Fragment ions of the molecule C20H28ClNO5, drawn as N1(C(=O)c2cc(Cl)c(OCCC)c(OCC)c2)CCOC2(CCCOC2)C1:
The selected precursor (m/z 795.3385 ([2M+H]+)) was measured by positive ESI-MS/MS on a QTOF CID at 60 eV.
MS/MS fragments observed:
97.0655 33 C6H9O+
140.1076 7 C8H14NO+
199.0164 45 C9H8ClO3+
241.0630 100 C12H14ClO3+
398.1737 38 C20H29ClNO5+
